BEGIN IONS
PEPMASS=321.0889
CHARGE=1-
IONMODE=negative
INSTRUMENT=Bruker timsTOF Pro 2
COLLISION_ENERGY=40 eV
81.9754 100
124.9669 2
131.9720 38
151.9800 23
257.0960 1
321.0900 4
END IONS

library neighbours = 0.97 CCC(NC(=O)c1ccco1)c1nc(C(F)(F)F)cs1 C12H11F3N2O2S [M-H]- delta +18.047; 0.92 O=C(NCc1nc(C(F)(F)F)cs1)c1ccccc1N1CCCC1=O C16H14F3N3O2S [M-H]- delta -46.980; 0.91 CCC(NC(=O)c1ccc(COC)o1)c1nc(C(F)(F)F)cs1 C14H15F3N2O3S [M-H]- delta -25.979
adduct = [M-H]-
neutral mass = 322.0963
formula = C13H17F3N2O2S
smiles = CC(C(=O)NCc1nc(C(F)(F)F)cs1)C1CCOCC1
